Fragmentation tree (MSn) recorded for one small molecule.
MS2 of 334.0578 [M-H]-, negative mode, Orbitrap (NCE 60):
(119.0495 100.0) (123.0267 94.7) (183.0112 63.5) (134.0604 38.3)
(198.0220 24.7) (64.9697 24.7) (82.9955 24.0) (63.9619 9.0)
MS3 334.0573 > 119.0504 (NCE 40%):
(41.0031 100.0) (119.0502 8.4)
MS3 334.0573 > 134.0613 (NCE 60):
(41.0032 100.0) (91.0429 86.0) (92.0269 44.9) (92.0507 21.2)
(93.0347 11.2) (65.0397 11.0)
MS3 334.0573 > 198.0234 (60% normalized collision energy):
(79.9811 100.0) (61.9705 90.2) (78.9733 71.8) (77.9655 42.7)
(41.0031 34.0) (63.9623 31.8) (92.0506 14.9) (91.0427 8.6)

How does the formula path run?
C16H16NO3S2- -(C8H9NO2S2)-> C8H7O-
C16H16NO3S2- -(C8H8S)-> C8H8NO3S-
{"formula": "C16H17NO3S2", "smiles": "CC(=O)c1cccc(S(=O)(=O)NCC2(c3cccs3)CC2)c1"}
